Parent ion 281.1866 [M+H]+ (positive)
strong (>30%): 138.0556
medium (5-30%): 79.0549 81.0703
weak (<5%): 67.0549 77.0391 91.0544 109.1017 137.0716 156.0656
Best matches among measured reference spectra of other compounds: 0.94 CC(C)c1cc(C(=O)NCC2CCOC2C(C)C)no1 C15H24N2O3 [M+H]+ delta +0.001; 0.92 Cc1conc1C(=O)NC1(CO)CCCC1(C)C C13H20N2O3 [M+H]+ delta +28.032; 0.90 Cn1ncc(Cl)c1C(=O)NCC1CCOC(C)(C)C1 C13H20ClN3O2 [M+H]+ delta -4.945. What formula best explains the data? C15H24N2O3. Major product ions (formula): 138.0556 C7H8NO2+, 81.0703 C6H9+, 79.0549 C6H7+. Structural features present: amide, alcohol. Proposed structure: CC(C)c1cc(C(=O)NC2CCCCCC2CO)no1. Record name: N-[2-(hydroxymethyl)cycloheptyl]-5-(propan-2-yl)-1,2-oxazole-3-carboxamide. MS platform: Bruker timsTOF Pro 2. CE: 60 eV. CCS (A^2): 170.2.
